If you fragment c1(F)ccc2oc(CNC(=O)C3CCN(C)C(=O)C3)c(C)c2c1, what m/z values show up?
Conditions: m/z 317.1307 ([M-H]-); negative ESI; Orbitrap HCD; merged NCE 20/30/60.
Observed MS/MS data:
41.998:38[CNO-] 96.009:2[C4H2NO2-] 101.039:2[C8H5-] 108.057:4 121.045:8[C8H6F-] 137.072:3[C7H9N2O-] 138.056:3[C7H8NO2-] 149.041:4[C9H6FO-] 151.056:25[C9H8FO-] 155.083:99 178.068:26[C10H9FNO-] 179.083:7 317.131:100[C17H18FN2O3-]
